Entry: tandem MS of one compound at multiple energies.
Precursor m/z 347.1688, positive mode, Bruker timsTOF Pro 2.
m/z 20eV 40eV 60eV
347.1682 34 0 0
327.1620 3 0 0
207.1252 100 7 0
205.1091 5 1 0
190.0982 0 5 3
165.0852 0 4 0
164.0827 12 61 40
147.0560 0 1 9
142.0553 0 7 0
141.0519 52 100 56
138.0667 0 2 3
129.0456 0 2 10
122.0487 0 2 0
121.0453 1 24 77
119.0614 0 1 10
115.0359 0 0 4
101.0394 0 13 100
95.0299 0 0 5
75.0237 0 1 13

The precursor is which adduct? [M+H]+. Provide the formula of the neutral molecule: C18H20F2N4O. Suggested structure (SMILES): CC(c1ccc(F)cc1F)N1CCN(c2cc(C(N)=O)ccn2)CC1.
